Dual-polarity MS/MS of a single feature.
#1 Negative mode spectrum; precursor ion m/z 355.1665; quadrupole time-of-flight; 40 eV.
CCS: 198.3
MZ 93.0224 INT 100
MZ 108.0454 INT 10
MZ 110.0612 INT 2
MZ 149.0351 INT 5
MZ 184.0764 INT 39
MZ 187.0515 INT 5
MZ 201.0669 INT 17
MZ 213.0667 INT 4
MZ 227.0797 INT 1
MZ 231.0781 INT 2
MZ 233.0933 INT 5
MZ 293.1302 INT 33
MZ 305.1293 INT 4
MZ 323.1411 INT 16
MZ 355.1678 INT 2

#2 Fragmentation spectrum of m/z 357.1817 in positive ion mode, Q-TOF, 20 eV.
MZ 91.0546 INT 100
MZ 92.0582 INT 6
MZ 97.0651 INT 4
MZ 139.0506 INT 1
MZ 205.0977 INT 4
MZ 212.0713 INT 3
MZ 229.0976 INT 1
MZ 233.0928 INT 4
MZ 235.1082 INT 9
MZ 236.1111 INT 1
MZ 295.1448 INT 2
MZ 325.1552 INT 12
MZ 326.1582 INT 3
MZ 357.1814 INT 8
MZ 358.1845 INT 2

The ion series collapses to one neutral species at 356.1738 from 355.1665 as [M-H]-; 356.1744 from 357.1817 as [M+H]+.
1. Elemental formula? C20H24N2O4
2. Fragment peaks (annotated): from the [M+H]+ precursor, 325.1552 C19H21N2O3+; 235.1082 C12H15N2O3+; 233.0928 C12H13N2O3+; 97.0651 C6H9O+; 91.0546 C7H7+
3. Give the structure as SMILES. COC1(CNC(=O)c2ccnc(OCc3ccccc3)c2)CCOCC1
